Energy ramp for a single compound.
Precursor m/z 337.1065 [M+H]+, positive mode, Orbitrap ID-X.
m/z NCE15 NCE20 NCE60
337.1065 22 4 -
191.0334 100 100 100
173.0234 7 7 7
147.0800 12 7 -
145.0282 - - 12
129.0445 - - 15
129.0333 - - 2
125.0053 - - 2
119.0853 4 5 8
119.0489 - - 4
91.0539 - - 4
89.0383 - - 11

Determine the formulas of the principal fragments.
191.0334 C10H7O4+; 147.0800 C10H11O+; 145.0282 C9H5O2+; 89.0383 C7H5+
Write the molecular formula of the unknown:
C20H16O5
Structural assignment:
Cc1ccc(C(=O)COC(=O)c2cc3ccccc3oc2=O)cc1C
